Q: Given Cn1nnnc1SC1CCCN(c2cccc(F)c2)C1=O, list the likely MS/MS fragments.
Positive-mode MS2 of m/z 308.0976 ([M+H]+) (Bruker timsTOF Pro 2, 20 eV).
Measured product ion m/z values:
112.056, 5
124.056, 26
162.072, 17
196.060, 98
198.057, 6
224.055, 100
226.053, 7
308.098, 23
CCS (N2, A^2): 166.7
